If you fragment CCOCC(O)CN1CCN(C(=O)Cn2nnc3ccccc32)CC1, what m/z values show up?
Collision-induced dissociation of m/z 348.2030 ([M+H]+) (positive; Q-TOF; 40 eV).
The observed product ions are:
strong (>30%): 84.0693 [C4H8N2+] 97.0772 [C5H9N2+] 99.0926 [C5H11N2+] 106.0660 [C7H8N+] 141.1032 [C7H13N2O+]
medium (5-30%): 77.0397 [C6H5+] 83.0614 [C4H7N2+] 86.0611 [C4H8NO+] 88.0765 [C4H10NO+] 104.0506 112.0769 [C6H10NO+] 123.0929 [C7H11N2+] 132.0452 132.1023 [C6H14NO2+] 134.0609 139.0872 [C7H11N2O+] 146.0613 175.0874 [C10H11N2O+] 186.1371 187.1447 [C9H19N2O2+]
Ion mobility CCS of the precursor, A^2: 178.3
